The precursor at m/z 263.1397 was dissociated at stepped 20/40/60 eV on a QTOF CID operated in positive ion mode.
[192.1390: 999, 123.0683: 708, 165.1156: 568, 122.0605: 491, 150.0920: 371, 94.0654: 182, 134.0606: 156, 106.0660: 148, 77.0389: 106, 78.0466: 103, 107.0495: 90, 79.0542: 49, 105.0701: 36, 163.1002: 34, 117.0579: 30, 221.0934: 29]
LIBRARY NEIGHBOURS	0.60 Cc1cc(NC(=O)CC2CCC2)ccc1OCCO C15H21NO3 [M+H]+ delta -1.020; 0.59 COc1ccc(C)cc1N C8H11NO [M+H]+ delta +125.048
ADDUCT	[M+H-NH3]+
CANDIDATE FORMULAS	C14H21N3O3 (+2.4 ppm), C13H26ClNO3 (-4.1 ppm), C12H18FN7 (-6.4 ppm); 11 CHNOPSFCl formulas within 10 ppm
FORMULA	C14H21N3O3
PRECURSOR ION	C14H19N2O3+
FRAGMENTS	192.1390 C12H18NO+, 165.1156 C10H15NO+, 150.0920 C9H12NO+, 123.0683 C7H9NO+, 122.0605 C7H8NO+
SMILES	CCCOc1cc(C)ccc1NC(C)C(=O)NC(N)=O
NAME	{2-[(4-methyl-2-propoxyphenyl)amino]propanoyl}urea
